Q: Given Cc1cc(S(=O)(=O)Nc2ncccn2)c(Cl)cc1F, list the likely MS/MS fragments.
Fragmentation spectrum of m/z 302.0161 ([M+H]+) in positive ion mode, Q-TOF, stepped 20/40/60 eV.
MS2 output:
strong (>30%): 107.0295 [C7H4F+] 143.0064 [C7H5ClF+] 158.0025 [C4H4N3O2S+] 302.0165 [C11H10ClFN3O2S+]
medium (5-30%): 94.0402 [C4H4N3+] 95.0293 [C6H4F+] 95.0477 108.0371 [C7H5F+] 116.9905 131.0062 [C6H5ClF+] 159.0017 171.0126 201.0706 206.9682 [C7H5ClFO2S+]
Collision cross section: 158.3
